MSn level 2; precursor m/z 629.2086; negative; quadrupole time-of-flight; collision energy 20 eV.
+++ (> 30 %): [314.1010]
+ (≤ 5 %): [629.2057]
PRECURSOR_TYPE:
[2M-H]-
Monoisotopic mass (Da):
315.1082
What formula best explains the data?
C15H16F3NO3
